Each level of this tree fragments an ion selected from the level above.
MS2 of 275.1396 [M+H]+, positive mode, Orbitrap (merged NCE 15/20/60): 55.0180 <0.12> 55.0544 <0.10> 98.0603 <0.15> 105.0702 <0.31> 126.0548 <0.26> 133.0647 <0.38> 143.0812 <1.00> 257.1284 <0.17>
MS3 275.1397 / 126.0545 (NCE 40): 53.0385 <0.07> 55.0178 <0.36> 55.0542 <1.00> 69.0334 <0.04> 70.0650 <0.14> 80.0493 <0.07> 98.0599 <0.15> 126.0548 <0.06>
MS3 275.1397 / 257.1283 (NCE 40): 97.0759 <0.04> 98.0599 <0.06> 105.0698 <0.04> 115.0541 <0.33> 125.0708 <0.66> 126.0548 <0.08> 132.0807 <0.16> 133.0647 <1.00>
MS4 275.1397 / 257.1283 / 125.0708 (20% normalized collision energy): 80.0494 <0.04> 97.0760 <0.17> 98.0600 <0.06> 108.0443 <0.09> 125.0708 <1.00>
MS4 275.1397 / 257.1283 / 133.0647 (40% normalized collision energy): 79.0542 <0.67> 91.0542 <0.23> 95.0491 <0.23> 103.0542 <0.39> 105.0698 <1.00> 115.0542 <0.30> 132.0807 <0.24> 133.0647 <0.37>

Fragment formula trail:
C15H19N2O3+, minus C9H11NO gives C6H8NO2+
C15H19N2O3+, minus H2O gives C15H17N2O2+, minus C9H8O gives C6H9N2O+
C15H19N2O3+, minus H2O gives C15H17N2O2+, minus C6H8N2O gives C9H9O+
- Give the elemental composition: C15H18N2O3
- Inferred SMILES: O=C1CC(C(=O)NC2c3ccccc3CC2O)CCN1
